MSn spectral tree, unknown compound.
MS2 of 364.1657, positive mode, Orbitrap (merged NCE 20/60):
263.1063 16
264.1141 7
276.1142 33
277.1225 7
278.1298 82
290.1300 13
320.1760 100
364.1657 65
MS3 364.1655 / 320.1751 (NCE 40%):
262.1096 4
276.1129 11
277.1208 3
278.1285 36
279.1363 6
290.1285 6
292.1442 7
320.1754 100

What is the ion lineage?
C21H22N3O3+, minus CO2 gives C20H22N3O+
adduct	[M+H]+
formula	C21H21N3O3
name	Ozenoxacin
smiles	CNc1ncc(-c2ccc3c(=O)c(C(=O)O)cn(C4CC4)c3c2C)cc1C
